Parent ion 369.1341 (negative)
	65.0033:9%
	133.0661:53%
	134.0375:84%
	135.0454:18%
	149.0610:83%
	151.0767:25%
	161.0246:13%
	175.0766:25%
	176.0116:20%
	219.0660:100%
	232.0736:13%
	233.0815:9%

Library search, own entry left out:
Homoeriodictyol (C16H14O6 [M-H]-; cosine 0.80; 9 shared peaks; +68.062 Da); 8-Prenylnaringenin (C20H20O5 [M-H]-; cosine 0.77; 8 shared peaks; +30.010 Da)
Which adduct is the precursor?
[M-H]-
Formula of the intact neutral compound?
C21H22O6
What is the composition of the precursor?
C21H21O6-
Main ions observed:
219.0660 C12H11O4-, 176.0116 C9H4O4-, 175.0766 C11H11O2-, 151.0767 C9H11O2-, 149.0610 C9H9O2-, 135.0454 C8H7O2-, 134.0375 C8H6O2-, 133.0661 C9H9O-
Predicted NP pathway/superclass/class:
Shikimates and Phenylpropanoids / Flavonoids
What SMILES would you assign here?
COc1cc(C2CC(=O)c3c(cc(O)c(CC=C(C)C)c3O)O2)ccc1O
Name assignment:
5,7-dihydroxy-2-(4-hydroxy-3-methoxyphenyl)-6-(3-methylbut-2-enyl)-2,3-dihydrochromen-4-one
Reported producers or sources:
Paulownia tomentosa
Instrument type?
Orbitrap ID-X
Collision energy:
NCE 45%
